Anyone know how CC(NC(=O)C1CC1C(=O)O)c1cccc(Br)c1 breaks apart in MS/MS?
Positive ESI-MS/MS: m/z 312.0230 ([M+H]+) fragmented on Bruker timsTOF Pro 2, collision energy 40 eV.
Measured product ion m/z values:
78.0468 6%; 84.0449 3%; 103.0547 11%; 104.0624 100%; 112.0397 30%; 113.0239 13%; 182.9807 50%
